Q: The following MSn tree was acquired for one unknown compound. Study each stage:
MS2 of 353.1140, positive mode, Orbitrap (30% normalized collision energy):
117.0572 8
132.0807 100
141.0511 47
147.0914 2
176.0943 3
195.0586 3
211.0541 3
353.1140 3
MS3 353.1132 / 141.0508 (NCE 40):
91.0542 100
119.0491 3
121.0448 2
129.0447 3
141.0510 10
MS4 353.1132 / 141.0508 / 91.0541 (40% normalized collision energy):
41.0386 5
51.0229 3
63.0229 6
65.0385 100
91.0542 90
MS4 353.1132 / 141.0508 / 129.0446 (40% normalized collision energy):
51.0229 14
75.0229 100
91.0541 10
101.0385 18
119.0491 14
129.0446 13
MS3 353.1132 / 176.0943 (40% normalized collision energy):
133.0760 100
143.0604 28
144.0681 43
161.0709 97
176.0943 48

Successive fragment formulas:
C17H19F2N2O2S+, minus C9H12N2O2S gives C8H7F2+, minus CF2 gives C7H7+
Adduct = [M+H]+
Formula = C17H18F2N2O2S
Smiles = O=S(=O)(Cc1ccc(C(F)F)cc1)NCC1(c2ccccn2)CC1
